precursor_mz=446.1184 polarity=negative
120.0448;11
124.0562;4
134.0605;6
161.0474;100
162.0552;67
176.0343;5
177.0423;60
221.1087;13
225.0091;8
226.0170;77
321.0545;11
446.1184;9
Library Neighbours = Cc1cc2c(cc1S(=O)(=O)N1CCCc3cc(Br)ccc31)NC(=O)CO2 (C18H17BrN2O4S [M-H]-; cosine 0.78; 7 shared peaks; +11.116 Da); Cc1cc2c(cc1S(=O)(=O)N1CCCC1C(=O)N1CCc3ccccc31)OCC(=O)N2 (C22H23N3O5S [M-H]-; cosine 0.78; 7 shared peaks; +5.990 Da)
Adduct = [M-H]-
Neutral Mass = 447.1264
Formula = C21H22FN3O5S
Fragments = 321.0545 C14H13N2O5S-, 226.0170 C9H8NO4S-, 162.0552 C9H8NO2-, 161.0474 C9H7NO2-, 120.0448 C7H6NO-
Smiles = Cc1ccc(NC(=O)C2CCCN2S(=O)(=O)c2cc3c(cc2C)NC(=O)CO3)cc1F
Instrument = Orbitrap ID-X
Collision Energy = NCE 45
